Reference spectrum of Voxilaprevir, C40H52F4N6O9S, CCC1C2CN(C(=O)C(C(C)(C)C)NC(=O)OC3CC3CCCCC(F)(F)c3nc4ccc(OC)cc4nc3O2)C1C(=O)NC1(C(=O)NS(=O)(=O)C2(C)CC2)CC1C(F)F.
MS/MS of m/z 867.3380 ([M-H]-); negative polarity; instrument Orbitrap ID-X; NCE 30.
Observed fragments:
Strong (> 30 %): m/z 134.0272 337.1357
Medium (5–30 %): m/z 79.9805 [H2NO2S-]
